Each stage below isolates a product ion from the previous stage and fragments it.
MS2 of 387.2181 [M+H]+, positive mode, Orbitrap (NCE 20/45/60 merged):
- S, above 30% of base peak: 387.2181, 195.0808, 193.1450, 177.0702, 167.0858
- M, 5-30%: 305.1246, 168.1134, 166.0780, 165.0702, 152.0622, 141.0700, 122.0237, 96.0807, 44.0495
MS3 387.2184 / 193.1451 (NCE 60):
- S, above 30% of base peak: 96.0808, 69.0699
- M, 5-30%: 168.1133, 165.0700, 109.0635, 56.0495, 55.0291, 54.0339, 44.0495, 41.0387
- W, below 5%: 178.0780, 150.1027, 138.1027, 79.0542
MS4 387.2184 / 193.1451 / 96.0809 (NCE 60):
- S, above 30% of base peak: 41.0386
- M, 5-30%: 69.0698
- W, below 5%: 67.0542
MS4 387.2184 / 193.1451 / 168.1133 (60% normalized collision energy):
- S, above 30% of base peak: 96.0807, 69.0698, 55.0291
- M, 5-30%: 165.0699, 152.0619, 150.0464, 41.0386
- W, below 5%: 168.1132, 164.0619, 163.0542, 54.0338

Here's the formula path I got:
C24H27N4O+, minus C14H10O gives C10H17N4+, minus C4H7N3 gives C6H10N+
formula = C24H26N4O
smiles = O=C(C1CC1c1ccc2ccccc2c1)N1CCn2c(nnc2C2CCCC2)C1
